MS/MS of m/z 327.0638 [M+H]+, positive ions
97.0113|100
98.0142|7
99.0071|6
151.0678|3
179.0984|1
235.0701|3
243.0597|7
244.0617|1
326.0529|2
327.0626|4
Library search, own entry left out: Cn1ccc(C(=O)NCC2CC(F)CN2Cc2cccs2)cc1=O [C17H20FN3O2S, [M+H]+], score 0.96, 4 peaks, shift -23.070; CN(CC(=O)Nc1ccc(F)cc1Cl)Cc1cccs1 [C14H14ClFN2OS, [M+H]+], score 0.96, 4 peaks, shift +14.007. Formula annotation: C14H15FN2O2S2. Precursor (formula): C14H16FN2O2S2+. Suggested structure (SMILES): c1sccc1CNc1ccc(F)c(N2CCCS2(=O)=O)c1. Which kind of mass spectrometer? Bruker timsTOF Pro 2. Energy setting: 20 eV. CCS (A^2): 171.0.
